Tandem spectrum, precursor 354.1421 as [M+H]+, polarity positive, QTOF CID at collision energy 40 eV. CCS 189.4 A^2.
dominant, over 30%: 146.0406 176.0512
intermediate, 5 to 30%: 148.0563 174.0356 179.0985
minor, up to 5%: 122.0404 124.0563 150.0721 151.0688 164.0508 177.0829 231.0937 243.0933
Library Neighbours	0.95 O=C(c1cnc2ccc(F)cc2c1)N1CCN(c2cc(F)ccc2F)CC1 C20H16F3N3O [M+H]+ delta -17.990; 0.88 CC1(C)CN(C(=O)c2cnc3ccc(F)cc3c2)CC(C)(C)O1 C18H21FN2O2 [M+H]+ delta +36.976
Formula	C20H17F2N3O
Smiles	N1(C(=O)c2cnc3ccc(F)cc3c2)CCN(c2ccccc2F)CC1
